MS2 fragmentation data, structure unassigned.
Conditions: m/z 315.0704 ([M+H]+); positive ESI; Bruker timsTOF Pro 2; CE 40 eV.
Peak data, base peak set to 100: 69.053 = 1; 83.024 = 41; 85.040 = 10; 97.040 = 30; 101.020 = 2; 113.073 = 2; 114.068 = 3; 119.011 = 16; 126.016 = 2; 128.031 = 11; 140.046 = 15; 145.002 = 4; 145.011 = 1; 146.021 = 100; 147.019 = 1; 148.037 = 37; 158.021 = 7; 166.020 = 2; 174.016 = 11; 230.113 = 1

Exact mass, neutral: 314.0627
Identify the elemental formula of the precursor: C12H10F3N4O3+
Fragmentation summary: 148.037 C6H5F3N+; 146.021 C6H3F3N+; 83.024 C3H3N2O+
m/z 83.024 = C3H3N2O+
What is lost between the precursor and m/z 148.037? C6H5N3O3
What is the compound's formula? C12H9F3N4O3
Degrees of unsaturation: 9
Structural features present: amide; benzene ring; aryl fluoride
2D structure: Cc1noc(CNC(=O)C(=O)Nc2cc(F)c(F)cc2F)n1
